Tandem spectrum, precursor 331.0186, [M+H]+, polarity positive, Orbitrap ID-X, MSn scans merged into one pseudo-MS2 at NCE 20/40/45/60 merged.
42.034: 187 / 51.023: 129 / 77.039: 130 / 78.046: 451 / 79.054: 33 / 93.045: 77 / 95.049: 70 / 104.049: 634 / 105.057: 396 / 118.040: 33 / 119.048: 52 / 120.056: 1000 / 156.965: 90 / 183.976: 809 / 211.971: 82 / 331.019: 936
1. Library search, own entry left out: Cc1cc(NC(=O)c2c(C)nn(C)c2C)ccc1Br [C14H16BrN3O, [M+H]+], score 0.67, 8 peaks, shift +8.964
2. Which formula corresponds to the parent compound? C14H11BrN4O
3. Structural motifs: amide; benzene ring; imidazole; aryl bromide
4. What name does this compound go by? N-(2-bromo-4-methylphenyl)imidazo[1,2-b]pyridazine-6-carboxamide
5. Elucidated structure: Cc1ccc(NC(=O)c2ccc3nccn3n2)c(Br)c1
